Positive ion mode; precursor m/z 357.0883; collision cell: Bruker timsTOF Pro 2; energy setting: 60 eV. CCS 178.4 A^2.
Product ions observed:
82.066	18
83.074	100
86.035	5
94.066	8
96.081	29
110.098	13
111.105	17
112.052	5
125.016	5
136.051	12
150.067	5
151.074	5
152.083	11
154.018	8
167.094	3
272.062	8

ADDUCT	[M+H]+
PRECURSOR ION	C15H19Cl2N4O2+
FRAGMENTS	96.081 C6H10N+, 83.074 C5H9N+, 82.066 C5H8N+
FORMULA	C15H18Cl2N4O2
RDBE	8
GROUPS	tertiary amine, benzene ring, piperidine, aryl chloride
SMILES	C(CN1CCCCC1c1nc(=O)[nH][nH]1)Oc1ccc(Cl)cc1Cl
NAME	5-{1-[2-(2,4-dichlorophenoxy)ethyl]piperidin-2-yl}-2,3-dihydro-1H-1,2,4-triazol-3-one
